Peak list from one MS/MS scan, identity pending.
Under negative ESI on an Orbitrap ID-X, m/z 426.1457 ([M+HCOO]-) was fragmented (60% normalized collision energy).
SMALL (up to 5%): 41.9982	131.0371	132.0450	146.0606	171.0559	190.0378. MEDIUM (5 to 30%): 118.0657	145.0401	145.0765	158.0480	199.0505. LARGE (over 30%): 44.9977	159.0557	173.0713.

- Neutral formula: C21H20FN3O3
- Which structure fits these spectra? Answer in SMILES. c1c(OC)c(F)cc2c1C(NC(=O)Cn1c(C)nc3ccccc3c1=O)CC2
